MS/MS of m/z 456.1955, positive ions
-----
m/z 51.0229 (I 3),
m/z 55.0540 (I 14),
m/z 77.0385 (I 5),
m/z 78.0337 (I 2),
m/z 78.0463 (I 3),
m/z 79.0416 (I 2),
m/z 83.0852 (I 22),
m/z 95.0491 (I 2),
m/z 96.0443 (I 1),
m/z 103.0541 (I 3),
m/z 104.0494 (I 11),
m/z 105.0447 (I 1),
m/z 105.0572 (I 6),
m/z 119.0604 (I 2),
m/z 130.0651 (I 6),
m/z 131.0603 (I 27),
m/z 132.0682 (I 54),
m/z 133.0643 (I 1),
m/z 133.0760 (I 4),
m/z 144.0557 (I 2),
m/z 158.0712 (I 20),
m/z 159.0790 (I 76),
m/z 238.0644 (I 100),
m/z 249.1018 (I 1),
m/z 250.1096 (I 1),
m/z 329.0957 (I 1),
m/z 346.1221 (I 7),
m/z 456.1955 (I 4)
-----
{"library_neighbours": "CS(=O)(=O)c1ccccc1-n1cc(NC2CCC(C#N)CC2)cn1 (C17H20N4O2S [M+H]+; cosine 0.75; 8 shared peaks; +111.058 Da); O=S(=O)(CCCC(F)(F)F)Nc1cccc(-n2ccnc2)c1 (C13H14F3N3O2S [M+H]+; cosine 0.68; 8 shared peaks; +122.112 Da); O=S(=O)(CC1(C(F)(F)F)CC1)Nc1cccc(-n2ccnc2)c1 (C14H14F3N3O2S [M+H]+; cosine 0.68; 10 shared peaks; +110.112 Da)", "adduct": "[M+H]+", "formula": "C24H29N3O4S", "smiles": "COc1ccc(C2CC(c3cccc(NS(C)(=O)=O)c3)=NN2C(=O)C2CCCCC2)cc1", "instrument": "Orbitrap ID-X, MSn scans merged into one pseudo-MS2", "collision_energy": "merged NCE 20/30/40/60"}
